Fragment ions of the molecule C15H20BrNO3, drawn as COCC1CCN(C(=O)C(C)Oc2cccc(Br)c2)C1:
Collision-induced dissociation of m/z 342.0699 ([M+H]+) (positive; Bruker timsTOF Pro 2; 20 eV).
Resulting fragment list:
Intense at m/z 116.107 / 142.123 / 171.126 / 342.071.
Moderate at m/z 114.091 / 126.092 / 141.115 / 170.118 / 198.976.
Faint at m/z 84.081 / 85.088 / 115.099 / 221.990.
Collision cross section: 170.6
